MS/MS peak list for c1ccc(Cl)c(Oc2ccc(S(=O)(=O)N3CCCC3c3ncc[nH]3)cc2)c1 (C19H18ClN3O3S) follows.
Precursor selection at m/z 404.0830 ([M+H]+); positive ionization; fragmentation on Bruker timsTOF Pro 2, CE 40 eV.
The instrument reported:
69.0456|9[C3H5N2+] 82.0534|4[C4H6N2+] 95.0611|4[C5H7N2+] 106.0530|8[C6H6N2+] 107.0608|15[C6H7N2+] 108.0684|18[C6H8N2+] 109.0764|11[C6H9N2+] 119.0609|11[C7H7N2+] 121.0765|56[C7H9N2+] 136.0876|4[C7H10N3+] 168.0575|42 175.0315|23[C11H8Cl+] 203.0262|37[C12H8ClO+] 219.0211|48 221.0344|5 231.0324|59 250.9935|10[C12H8ClO2S+] 266.9880|100[C12H8ClO3S+] 336.0443|8 404.0841|18[C19H19ClN3O3S+]
